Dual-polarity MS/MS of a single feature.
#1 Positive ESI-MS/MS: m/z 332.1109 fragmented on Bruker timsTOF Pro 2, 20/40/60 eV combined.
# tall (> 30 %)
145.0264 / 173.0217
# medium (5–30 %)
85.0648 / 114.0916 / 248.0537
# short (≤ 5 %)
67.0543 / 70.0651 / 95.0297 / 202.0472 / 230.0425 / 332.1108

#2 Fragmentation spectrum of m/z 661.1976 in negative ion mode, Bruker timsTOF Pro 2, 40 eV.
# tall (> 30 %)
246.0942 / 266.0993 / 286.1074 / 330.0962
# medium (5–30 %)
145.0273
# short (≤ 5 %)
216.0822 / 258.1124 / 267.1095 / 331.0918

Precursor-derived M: 331.1036 from 332.1109 as [M+H]+; 331.1024 from 661.1976 as [2M-H]-.
1. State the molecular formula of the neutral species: C15H16F3NO4
2. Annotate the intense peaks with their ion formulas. from the [M+H]+ precursor, 248.0537 C10H9F3NO3+, 173.0217 C8H4F3O+, 145.0264 C7H4F3+, 114.0916 C6H12NO+, 85.0648 C5H9O+
3. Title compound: 2-[N-(oxan-4-yl)-1-[3-(trifluoromethyl)phenyl]formamido]acetic acid
4. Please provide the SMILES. O=C(O)CN(C(=O)c1cccc(C(F)(F)F)c1)C1CCOCC1
